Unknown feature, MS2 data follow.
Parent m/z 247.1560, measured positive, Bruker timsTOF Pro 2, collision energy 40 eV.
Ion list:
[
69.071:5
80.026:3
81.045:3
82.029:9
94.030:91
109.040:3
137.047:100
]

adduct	[M+H]+
neutral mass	246.1481
precursor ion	C13H19N4O+
fragments	137.047 C5H5N4O+, 69.071 C5H9+
formula	C13H18N4O
rdbe	7
groups	furan
smiles	c1coc(-c2nnn(CC3CCCCCC3)n2)c1
name	2-(cycloheptylmethyl)-5-(furan-2-yl)-2H-1,2,3,4-tetrazole
